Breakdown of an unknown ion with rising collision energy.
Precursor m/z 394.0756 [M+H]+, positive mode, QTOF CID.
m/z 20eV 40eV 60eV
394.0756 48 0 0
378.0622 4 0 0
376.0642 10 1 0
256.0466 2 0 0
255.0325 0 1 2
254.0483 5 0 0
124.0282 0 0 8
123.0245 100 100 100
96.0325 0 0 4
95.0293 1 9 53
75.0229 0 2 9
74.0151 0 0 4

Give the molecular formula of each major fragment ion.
123.0245 C7H4FO+; 95.0293 C6H4F+
What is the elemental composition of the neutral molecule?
C21H13ClFN3O2
Candidate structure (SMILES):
O=C(Nc1cc(Cl)ccc1-c1nc2ccccc2[nH]c1=O)c1ccc(F)cc1
